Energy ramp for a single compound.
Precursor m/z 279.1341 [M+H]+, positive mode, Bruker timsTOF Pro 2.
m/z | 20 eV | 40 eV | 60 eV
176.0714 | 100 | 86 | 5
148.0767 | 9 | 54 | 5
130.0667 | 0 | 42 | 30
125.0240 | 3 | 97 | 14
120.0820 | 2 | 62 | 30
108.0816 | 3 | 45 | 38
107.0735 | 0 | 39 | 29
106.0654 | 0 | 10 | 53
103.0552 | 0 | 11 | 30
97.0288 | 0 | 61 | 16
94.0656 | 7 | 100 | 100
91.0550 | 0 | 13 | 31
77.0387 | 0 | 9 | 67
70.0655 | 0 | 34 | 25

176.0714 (C10H10NO2+) is most intense at low collision energy but is overtaken by 94.0656 (C6H8N+) at high collision energy.
Fragment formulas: 176.0714 C10H10NO2+; 148.0767 C9H10NO+; 130.0667 C9H8N+; 125.0240 C6H5O3+; 120.0820 C8H10N+; 97.0288 C5H5O2+; 94.0656 C6H8N+; 70.0655 C4H8N+. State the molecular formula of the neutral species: C14H18N2O4. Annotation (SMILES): O=C(CN(Cc1cc(=O)c(O)co1)C1CC1)NC1CC1.
